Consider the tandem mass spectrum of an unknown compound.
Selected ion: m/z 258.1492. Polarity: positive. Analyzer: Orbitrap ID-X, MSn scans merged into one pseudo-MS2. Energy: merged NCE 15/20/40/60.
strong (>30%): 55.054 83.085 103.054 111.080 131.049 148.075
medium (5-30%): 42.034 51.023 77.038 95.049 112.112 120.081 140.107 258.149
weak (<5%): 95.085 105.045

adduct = [M+H]+
neutral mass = 257.1416
precursor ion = C16H20NO2+
fragments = 131.049 C9H7O+, 111.080 C7H11O+, 103.054 C8H7+, 83.085 C6H11+, 55.054 C4H7+
diagnostic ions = 77.038 = phenyl
formula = C16H19NO2
rdbe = 8
groups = amide, benzene ring, furan
smiles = CC1(C)CC(C(=O)NCc2coc3ccccc23)C1
